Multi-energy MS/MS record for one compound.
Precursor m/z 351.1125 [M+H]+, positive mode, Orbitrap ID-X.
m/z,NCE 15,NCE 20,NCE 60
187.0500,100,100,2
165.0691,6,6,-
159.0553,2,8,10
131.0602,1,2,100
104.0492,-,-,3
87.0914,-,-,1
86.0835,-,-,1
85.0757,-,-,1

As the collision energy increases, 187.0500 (C10H7N2O2+) gives way to 131.0602 (C8H7N2+) as the dominant ion.
{"fragments": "187.0500 C10H7N2O2+, 131.0602 C8H7N2+", "formula": "C15H18N4O4S", "smiles": "N1(C(=O)Cn2c(=O)cnc3ccccc32)CCN(S(C)(=O)=O)CC1"}
